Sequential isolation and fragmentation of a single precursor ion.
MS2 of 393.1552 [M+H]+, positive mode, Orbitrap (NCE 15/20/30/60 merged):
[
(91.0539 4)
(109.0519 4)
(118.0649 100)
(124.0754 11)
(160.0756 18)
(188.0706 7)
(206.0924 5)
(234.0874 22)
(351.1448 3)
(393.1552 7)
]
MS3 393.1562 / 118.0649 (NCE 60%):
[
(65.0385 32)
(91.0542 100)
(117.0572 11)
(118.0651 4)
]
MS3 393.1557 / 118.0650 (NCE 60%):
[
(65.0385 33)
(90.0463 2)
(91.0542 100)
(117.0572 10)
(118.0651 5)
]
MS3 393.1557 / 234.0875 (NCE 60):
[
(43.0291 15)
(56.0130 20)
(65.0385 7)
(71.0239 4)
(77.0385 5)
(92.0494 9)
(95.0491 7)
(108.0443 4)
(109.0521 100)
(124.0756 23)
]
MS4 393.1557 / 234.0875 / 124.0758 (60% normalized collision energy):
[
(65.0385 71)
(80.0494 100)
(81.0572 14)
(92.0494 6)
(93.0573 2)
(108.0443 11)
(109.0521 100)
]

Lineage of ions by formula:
C21H21N4O4+, minus C13H13N3O4 gives C8H8N+
C21H21N4O4+, minus C13H13N3O4 gives C8H8N+
C21H21N4O4+, minus C10H9NO gives C11H12N3O3+, minus C4H2N2O2 gives C7H10NO+
FORMULA	C21H20N4O4
SMILES	COc1ccccc1NC(=O)Cc1noc(C2Cc3ccccc3N2C(C)=O)n1
